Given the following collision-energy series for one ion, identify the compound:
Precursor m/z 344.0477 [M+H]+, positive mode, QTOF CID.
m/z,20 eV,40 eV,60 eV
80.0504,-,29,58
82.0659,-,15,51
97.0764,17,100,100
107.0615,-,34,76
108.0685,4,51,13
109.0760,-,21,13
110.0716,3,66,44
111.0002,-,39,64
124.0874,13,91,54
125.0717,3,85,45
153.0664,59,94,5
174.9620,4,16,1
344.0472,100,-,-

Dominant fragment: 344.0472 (C13H15ClN3O4S+) at low energy, 97.0764 (C5H9N2+) at high energy.
What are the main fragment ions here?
174.9620 C6H4ClO2S+; 153.0664 C7H9N2O2+; 125.0717 C6H9N2O+; 124.0874 C6H10N3+; 111.0002 C6H4Cl+; 110.0716 C5H8N3+; 109.0760 C6H9N2+; 108.0685 C6H8N2+
Give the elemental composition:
C13H14ClN3O4S
SMILES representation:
O=S(=O)(NC(C(=O)O)c1cnn(C)c1C)c1ccccc1Cl
